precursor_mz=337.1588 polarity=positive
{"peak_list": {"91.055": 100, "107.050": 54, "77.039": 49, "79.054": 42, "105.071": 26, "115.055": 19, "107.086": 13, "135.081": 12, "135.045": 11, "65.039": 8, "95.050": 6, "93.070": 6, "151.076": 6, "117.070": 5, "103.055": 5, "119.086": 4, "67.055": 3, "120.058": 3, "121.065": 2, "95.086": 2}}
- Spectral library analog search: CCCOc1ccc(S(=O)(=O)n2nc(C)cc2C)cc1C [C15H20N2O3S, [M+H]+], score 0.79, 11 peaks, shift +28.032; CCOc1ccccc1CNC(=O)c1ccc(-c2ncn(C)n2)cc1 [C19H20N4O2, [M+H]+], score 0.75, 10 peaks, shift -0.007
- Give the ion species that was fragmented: [M+H]+
- MONOISOTOPIC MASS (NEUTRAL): 336.1508
- Formulas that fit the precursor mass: C10H24N8OS2 (+0.2 ppm), C17H24N2O3S (+2.3 ppm), C18H17FN6 (+4.9 ppm), C16H27Cl2FN2 (-6.0 ppm); 51 CHNOPSFCl formulas within 10 ppm
- What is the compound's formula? C17H24N2O3S
- Any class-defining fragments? 91.055 = benzyl/tropylium; 77.039 = phenyl
- Which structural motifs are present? benzene ring; pyrazole
- Can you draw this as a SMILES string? CCCOc1ccc(S(=O)(=O)n2nc(C)cc2C)cc1C(C)C
- Name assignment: 3,5-dimethyl-1-[3-(propan-2-yl)-4-propoxybenzenesulfonyl]-1H-pyrazole
- Instrument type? Bruker timsTOF Pro 2
- Energy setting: 60 eV
- Collision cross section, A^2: 182.9
